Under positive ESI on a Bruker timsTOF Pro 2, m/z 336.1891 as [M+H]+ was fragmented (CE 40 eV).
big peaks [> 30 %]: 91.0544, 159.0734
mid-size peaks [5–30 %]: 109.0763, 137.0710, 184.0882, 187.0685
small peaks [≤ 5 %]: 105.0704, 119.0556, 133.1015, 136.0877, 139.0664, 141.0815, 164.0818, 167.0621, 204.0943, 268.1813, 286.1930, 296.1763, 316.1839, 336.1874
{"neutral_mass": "335.1809", "precursor_ion": "C18H24F2N3O+", "formula": "C18H23F2N3O", "rdbe": "8", "smiles": "CCC(CNC(=O)Cc1c(C)nn(C(F)F)c1C)c1ccccc1"}
